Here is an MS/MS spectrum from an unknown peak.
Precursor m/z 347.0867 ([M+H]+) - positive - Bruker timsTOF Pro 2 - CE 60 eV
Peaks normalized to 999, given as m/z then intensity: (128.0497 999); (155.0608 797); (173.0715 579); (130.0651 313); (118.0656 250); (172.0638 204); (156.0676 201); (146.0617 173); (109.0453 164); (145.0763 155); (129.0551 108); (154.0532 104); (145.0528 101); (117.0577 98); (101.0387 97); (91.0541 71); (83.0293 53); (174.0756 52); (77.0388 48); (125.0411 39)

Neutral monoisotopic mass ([M+H]+): 347.0867 - 1.0073 = 346.0794 Da
Accurate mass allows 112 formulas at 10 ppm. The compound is C17H15FN2O3S (+2.0 ppm, 11 rings plus double bonds).
The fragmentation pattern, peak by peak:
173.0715 C10H9N2O+, loss of C7H7FO2S
155.0608 C10H7N2+, loss of C7H9FO3S
145.0763 C9H9N2+, loss of C8H7FO3S
130.0651 C9H8N+, loss of C8H8FNO3S
128.0497 C9H6N+, loss of C8H10FNO3S
118.0656 C8H8N+, loss of C9H8FNO3S
109.0453 C7H6F+, loss of C10H10N2O3S; fluorobenzyl
Name: 2-fluoro-4-methyl-N-[(2-oxo-1,2-dihydroquinolin-4-yl)methyl]benzene-1-sulfonamide; Formula: C17H15FN2O3S; SMILES: Cc1ccc(S(=O)(=O)NCc2cc(=O)[nH]c3ccccc23)c(F)c1
